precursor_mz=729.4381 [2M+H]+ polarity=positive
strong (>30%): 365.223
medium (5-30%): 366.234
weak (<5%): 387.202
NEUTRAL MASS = 364.2151
FORMULA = C23H28N2O2
FRAGMENTS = 365.223 C23H29N2O2+
INSTRUMENT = Bruker timsTOF Pro 2
COLLISION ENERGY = 20 eV
CCS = 272.8
